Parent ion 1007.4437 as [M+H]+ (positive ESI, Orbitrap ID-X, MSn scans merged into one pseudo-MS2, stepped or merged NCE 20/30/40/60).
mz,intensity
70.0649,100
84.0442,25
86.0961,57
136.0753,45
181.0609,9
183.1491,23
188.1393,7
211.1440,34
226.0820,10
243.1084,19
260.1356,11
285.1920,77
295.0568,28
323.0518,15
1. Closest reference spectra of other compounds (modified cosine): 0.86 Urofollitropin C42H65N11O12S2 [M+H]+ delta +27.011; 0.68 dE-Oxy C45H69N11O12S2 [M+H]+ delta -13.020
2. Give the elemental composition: C43H66N12O12S2
3. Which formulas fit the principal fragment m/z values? 285.1920 C13H25N4O3+; 86.0961 C5H12N+; 70.0649 C4H8N+
4. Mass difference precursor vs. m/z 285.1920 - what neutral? C30H42N8O9S2
5. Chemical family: Organic acids and derivatives > Carboxylic acids and derivatives > Amino acids, peptides, and analogues
6. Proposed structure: CCC(C)C1NC(=O)C(Cc2ccc(O)cc2)NC(=O)C(N)CSSCC(C(=O)N2CCCC2C(=O)NC(CC(C)C)C(=O)NCC(N)=O)NC(=O)C(CC(N)=O)NC(=O)C(CCC(N)=O)NC1=O
7. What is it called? oxystin
8. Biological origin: Oxystelma esculentum
